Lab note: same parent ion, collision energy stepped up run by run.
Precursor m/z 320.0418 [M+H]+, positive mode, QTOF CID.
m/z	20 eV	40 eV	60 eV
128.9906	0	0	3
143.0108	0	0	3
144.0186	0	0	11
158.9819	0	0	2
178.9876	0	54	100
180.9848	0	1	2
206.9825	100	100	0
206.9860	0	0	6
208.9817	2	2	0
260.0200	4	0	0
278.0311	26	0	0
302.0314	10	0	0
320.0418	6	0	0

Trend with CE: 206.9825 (C8H3ClF3O+) dominant early, 178.9876 (C7H3ClF3+) dominant late.
Give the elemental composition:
C12H9ClF3N3O2
Which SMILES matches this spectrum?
Cc1nc(CNC(=O)c2cc(Cl)cc(C(F)(F)F)c2)no1
